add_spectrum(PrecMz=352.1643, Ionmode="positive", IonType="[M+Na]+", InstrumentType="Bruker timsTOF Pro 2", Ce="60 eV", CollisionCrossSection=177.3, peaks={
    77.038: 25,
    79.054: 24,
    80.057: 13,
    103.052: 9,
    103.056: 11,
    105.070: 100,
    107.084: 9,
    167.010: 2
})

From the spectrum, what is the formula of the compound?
C18H23N3O3
DBE:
9
Functional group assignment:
amide, methoxy, benzene ring, pyrrolidine
In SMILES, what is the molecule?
CCC(=O)N1CCC(c2nc(Cc3cc(C)ccc3OC)no2)C1
Structure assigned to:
1-(3-{3-[(2-methoxy-5-methylphenyl)methyl]-1,2,4-oxadiazol-5-yl}pyrrolidin-1-yl)propan-1-one
